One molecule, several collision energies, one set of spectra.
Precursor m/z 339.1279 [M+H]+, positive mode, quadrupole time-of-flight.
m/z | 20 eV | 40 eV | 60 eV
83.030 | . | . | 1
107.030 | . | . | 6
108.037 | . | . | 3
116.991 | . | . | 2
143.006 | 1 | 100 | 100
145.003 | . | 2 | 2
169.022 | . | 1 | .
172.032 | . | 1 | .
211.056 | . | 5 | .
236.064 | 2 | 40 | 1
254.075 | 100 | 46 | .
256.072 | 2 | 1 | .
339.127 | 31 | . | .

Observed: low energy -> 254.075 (C13H14ClFNO+) base peak; high energy -> 143.006 (C7H5ClF+) base peak.
1. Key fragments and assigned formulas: 254.075 C13H14ClFNO+; 236.064 C13H12ClFN+; 143.006 C7H5ClF+
2. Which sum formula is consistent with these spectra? C17H20ClFN2O2
3. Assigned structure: O=C(NC1CC1)C1CC2OCCC2N1Cc1cccc(F)c1Cl
